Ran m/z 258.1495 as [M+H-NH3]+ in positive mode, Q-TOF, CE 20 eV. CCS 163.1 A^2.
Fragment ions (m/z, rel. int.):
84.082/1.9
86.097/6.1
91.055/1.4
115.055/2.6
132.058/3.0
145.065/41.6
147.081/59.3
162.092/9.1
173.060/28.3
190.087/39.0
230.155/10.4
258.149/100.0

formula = C16H22N2O2
neutral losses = CO (carbon monoxide) to 230.155
groups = amide, methoxy, primary amine, benzene ring
smiles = COc1cccc2c1CCC2(N)C(=O)NC1CCCC1
